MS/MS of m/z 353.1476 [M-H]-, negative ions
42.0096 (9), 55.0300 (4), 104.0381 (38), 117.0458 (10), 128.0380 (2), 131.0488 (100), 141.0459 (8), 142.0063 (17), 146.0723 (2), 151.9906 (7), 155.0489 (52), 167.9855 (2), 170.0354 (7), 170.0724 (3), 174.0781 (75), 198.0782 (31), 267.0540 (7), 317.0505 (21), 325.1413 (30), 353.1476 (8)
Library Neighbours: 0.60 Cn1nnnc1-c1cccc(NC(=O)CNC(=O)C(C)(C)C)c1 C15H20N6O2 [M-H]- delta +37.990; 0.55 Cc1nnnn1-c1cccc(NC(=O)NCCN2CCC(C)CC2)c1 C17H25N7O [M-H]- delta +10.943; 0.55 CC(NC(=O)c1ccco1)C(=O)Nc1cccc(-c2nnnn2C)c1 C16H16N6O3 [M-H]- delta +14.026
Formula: C16H18N8O2
Smiles: Cn1nnnc1-c1cccc(NC(=O)c2cn(CC3(C)COC3)nn2)c1
Instrument: Orbitrap ID-X, MSn scans merged into one pseudo-MS2
Collision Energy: stepped or merged NCE 15/20/40/60
